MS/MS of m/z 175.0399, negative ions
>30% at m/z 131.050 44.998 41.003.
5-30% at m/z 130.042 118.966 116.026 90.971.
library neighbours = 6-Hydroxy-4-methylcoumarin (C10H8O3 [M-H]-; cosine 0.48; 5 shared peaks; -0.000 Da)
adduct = [M-H]-
formula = C10H8O3
precursor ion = C10H7O3-
fragments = 131.050 C9H7O-; 130.042 C9H6O-; 44.998 CHO2-
groups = carboxylic acid; benzene ring; furan
smiles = Cc1cccc2cc(C(=O)O)oc12
instrument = Orbitrap ID-X
collision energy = NCE 60%
